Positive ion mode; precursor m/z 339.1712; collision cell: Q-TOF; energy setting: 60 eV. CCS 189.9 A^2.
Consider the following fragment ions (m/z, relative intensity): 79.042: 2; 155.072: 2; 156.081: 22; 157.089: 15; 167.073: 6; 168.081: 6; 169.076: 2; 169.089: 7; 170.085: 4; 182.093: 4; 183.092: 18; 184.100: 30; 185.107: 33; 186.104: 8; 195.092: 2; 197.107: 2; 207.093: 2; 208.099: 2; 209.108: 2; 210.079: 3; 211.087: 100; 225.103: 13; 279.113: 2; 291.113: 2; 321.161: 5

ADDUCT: [M+H]+
FORMULA: C20H22N2O3
SMILES: Cc1ccc(-c2ccncc2)cc1NC(=O)CC1(C(=O)O)CCCC1
NAME: 1-({[2-methyl-5-(pyridin-4-yl)phenyl]carbamoyl}methyl)cyclopentane-1-carboxylic acid
